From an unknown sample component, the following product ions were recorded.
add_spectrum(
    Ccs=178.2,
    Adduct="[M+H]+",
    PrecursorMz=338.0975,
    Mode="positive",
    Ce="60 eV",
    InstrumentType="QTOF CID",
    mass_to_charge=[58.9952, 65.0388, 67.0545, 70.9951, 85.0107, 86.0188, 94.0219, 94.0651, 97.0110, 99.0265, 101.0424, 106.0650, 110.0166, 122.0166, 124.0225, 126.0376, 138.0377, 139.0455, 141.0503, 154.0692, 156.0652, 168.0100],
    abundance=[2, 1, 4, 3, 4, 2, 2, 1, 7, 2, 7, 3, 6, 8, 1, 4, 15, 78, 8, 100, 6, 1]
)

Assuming [M+H]+, subtracting the adduct gives 338.0975 - 1.0073 = 337.0902 Da for the neutral.
84 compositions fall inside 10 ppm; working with C15H16FN3O3S (+1.7 ppm; RDBE 9).
Fragment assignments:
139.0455 C7H9NS+, loss of C8H8FN2O3
138.0377 C7H8NS+, loss of C8H9FN2O3
126.0376 C6H8NS+, loss of C9H9FN2O3
97.0110 C5H5S+, loss of C10H12FN3O3
Possible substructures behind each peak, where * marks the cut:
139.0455 *Cc1nc(CC)c(C)s1
138.0377 *Cc1nc(CC)c(C)s1
126.0376 *c1nc(CC)c(C)s1
The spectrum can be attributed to N-[2-(4-ethyl-5-methyl-1,3-thiazol-2-yl)ethyl]-2-fluoro-4-nitrobenzamide, C15H16FN3O3S, CCc1nc(CCNC(=O)c2ccc([N+](=O)[O-])cc2F)sc1C.
